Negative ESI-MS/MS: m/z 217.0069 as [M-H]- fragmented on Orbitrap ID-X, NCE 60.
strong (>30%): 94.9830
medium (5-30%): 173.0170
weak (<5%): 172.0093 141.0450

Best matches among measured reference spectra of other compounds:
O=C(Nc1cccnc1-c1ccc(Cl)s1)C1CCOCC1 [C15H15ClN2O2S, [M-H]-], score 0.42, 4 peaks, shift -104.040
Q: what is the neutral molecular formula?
C10H6N2O2S
Formula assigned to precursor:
C10H5N2O2S-
Which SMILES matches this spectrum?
c12nc3ccccn3c1cc(C(=O)O)s2
